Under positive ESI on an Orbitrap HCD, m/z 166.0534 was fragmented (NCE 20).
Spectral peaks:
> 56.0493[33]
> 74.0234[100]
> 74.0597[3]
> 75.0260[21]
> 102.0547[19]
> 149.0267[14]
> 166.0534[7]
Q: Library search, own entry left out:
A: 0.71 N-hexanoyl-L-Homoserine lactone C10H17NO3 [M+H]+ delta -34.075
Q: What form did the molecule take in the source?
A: [M+H]+
Q: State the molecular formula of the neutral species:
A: C5H11NO3S
Q: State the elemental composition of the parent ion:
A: C5H12NO3S+
Q: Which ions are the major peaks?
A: 75.0260 C3H7S+; 74.0234 C2H4NO2+; 56.0493 C3H6N+
Q: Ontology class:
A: Amino acids, peptides, and analogues
Q: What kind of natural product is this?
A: Amino acids and Peptides; Small peptides
Q: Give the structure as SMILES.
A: C[S+]([O-])CCC(N)C(=O)O
Q: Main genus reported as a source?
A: Bombyx
